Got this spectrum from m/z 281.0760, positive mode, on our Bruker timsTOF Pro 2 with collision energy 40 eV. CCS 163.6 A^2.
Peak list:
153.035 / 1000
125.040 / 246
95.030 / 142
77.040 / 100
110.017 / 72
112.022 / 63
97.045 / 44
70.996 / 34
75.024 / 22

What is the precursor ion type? [M+H]+. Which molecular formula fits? C13H13FN2O2S. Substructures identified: amide, methoxy, benzene ring, thiazole, aryl fluoride. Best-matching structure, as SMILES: COc1ccc(C(=O)NCc2csc(C)n2)cc1F.
